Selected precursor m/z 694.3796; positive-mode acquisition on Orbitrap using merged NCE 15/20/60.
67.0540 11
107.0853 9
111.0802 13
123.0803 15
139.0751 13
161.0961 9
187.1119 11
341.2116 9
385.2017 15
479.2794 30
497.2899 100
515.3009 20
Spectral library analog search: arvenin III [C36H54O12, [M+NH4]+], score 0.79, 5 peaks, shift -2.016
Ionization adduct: [M+NH4]+
Formula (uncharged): C36H52O12
Fragment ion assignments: 515.3009 C30H43O7+, 497.2899 C30H41O6+, 479.2794 C30H39O5+, 385.2017 C23H29O5+, 123.0803 C8H11O+
